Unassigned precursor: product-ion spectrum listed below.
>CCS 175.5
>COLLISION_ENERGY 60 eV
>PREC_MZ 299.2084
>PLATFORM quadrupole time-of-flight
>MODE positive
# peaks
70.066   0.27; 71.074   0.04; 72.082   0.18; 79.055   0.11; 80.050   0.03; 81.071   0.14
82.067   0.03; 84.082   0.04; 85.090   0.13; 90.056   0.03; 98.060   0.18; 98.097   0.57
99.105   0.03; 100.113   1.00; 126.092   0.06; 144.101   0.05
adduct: [M+H]+
neutral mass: 298.2005
precursor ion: C14H27N4O3+
fragments: 100.113 C6H14N+, 98.097 C6H12N+, 98.060 C5H8NO+, 85.090 C5H11N+, 81.071 C6H9+, 79.055 C6H7+, 72.082 C4H10N+, 70.066 C4H8N+
formula: C14H26N4O3
rdbe: 4
groups: alcohol, urea
smiles: CCN(CC(C)(C)O)C(=O)NCc1noc(C(C)(C)C)n1
